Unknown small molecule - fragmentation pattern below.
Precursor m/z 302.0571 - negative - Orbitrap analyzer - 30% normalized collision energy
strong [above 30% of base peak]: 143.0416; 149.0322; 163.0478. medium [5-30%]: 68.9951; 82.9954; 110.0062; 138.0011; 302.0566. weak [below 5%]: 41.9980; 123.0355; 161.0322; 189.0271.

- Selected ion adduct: [M-H]-
- Neutral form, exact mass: 303.0653
- Neutral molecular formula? C12H12F3N3OS
- What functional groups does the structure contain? amide, thiophene, pyrazole, trifluoromethyl
- Elucidated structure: Cc1cc(C(F)(F)F)nn1CC(=O)NCc1cccs1
